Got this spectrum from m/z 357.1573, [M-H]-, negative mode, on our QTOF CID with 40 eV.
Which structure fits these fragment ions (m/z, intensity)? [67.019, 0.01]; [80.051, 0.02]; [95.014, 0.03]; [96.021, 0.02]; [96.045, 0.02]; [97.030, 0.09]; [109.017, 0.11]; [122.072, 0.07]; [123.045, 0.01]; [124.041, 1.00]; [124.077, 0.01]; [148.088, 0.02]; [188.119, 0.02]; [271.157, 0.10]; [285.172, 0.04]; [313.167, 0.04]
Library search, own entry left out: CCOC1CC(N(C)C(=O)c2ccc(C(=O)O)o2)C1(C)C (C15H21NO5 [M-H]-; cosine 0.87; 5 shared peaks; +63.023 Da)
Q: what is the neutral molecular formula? C18H22N4O4
Elemental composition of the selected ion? C18H21N4O4-
What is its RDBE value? 10
Which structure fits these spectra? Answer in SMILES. Cc1cc(N2CCC(N(C)C(=O)c3ccc(C(=O)O)o3)CC2)nc(C)n1
